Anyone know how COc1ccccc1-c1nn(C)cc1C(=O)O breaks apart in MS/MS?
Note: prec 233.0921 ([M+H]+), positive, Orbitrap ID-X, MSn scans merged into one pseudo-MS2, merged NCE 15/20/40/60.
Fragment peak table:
Abundant	200.0580 215.0815
Less abundant	91.0541 129.0446 143.0603 146.0600 171.0553 172.0631 187.0866 189.1022 199.0502
Low abundance	233.0921
